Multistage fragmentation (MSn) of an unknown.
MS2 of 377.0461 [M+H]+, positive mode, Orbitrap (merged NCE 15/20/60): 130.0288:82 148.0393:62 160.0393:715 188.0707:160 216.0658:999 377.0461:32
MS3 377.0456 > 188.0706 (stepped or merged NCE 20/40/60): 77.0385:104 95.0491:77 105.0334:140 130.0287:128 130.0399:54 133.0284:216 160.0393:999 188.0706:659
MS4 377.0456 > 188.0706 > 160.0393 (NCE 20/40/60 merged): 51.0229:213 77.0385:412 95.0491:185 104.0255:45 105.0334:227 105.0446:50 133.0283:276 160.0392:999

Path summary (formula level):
C18H15Cl2N2O3+ -(C7H5Cl2NO)-> C11H10NO2+ -(C2H4)-> C9H6NO2+
1. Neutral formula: C18H14Cl2N2O3
2. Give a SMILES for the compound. O=C(CCCN1C(=O)c2ccccc2C1=O)Nc1cccc(Cl)c1Cl
